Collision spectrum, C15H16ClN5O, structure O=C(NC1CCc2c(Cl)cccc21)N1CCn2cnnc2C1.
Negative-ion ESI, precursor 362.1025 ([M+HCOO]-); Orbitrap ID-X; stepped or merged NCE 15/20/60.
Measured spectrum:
44.9977 16
68.0251 7 C2H2N3-
81.0326 34 C3H3N3-
123.0670 100 C5H7N4-
316.0962 92 C15H15ClN5O-
